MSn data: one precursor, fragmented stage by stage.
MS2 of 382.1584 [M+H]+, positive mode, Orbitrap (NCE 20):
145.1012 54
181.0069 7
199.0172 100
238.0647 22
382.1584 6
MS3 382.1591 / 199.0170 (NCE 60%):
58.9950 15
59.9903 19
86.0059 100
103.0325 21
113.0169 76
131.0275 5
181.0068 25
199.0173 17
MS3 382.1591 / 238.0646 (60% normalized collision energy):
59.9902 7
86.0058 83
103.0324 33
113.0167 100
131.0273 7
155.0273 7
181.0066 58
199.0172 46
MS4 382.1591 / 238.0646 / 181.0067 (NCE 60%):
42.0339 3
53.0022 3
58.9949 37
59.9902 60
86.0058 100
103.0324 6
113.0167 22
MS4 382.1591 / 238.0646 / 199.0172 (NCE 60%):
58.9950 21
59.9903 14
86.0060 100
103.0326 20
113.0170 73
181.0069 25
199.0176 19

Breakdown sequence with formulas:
C21H24N3O2S+, minus C11H12 gives C10H12N3O2S+, minus C3H7N gives C7H5N2O2S+
Question: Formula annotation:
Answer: C21H23N3O2S
Question: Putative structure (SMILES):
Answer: Cc1ccccc1C1CC(N(C(=O)c2cnc3n(c2=O)CCS3)C2CC2)C1
